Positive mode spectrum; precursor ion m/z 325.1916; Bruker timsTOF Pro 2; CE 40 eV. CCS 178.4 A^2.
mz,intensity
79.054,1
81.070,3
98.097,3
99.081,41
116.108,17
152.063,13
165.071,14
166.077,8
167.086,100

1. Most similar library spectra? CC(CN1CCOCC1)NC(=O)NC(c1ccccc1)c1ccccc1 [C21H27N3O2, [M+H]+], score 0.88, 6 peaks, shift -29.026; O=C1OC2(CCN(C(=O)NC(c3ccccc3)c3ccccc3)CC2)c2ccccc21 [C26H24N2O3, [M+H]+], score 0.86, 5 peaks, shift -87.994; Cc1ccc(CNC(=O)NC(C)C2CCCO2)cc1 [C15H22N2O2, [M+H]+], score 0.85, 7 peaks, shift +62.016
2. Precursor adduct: [M+H]+
3. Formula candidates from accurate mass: C12H26ClFN6O (+0.8 ppm), C14H30Cl2N4 (-1.3 ppm), C20H24N2O2 (+1.7 ppm), C19H29ClO2 (-4.0 ppm), C15H30FO4P (-6.9 ppm); 27 CHNOPSFCl formulas within 10 ppm
4. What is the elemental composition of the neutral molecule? C20H24N2O2
5. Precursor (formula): C20H25N2O2+
6. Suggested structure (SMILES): CC(NC(=O)NC(c1ccccc1)c1ccccc1)C1CCCO1
